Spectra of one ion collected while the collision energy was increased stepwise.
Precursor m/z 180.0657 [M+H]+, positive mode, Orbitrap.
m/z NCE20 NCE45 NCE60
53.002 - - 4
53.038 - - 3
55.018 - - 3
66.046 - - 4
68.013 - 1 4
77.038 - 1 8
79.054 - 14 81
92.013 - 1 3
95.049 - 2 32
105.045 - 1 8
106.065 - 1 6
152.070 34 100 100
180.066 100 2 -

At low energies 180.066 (C9H10NO3+) dominates the spectrum; 152.070 (C8H10NO2+) does so at high energies.
Fragments	152.070 C8H10NO2+
Formula	C9H9NO3
Smiles	O=C(O)c1cc2c(cn1)OCCC2
